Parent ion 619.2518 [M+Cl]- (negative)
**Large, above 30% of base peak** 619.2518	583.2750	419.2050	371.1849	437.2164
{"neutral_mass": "584.2833", "candidate_formulas": "C26H42ClFN8O2S (0.0 ppm), C29H44O12 (-1.5 ppm), C24H41N8O7P (-2.0 ppm), C31H47ClF2N2S2 (-2.3 ppm), C18H43ClF2N10O5S (+4.9 ppm); 221 CHNOPSFCl formulas within 5 ppm", "formula": "C29H44O12", "fragments": "583.2750 C29H43O12-; 437.2164 C23H33O8-", "class": "Lipids and lipid-like molecules > Steroids and steroid derivatives > Steroid lactones", "np_class": "Terpenoids; Steroids; Cardenolides", "smiles": "CC1OC(OC2CC(O)C3(CO)C4C(O)CC5(C)C(C6=CC(=O)OC6)CCC5(O)C4CCC3(O)C2)C(O)C(O)C1O", "name": "ouabain", "reported_from": "Strophanthus kombe, Strophanthus gratus and 2 more", "instrument": "Orbitrap ID-X", "collision_energy": "NCE 30"}
